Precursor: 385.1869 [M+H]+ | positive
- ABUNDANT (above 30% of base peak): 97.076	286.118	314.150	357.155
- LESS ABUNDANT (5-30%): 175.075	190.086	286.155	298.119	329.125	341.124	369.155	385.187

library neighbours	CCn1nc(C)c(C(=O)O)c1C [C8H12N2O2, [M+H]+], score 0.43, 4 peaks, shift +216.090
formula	C20H24N4O4
precursor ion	C20H25N4O4+
groups	methoxy; benzene ring; imidazole; pyrimidine
smiles	CCn1c(=O)c2c(nc(C=Cc3ccc(OC)c(OC)c3)n2C)n(CC)c1=O
name	Istradefylline
instrument	Orbitrap ID-X
collision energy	NCE 45
